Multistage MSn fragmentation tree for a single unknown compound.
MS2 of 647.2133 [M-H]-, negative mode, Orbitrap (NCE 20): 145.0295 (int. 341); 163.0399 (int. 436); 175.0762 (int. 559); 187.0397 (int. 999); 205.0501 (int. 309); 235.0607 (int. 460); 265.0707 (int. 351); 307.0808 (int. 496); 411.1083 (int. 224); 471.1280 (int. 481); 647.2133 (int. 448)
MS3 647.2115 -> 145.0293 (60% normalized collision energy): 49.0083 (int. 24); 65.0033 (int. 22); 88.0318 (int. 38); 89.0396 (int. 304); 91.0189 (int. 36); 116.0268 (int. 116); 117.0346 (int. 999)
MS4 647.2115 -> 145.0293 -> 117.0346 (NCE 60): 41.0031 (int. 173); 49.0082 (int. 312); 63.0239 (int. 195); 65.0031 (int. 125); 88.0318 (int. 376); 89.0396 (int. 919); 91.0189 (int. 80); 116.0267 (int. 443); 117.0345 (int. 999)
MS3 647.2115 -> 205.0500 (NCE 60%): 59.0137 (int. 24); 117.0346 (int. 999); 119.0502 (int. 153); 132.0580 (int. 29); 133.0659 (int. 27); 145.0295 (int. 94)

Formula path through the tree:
C35H35O12- -(C26H30O10)-> C9H5O2- -(CO)-> C8H5O-
C35H35O12- -(C24H26O8)-> C11H9O4-
What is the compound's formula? C35H36O12
Class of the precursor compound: Hydroxycinnamic acids and derivatives
What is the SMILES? C(=CC(=O)OCC1OC(OC2Cc3cc(O)cc(O)c3C(C)C2)C(O)C(O)C1OC(=O)C=Cc1ccc(O)cc1)c1ccc(O)cc1
Can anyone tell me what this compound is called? feroxin B
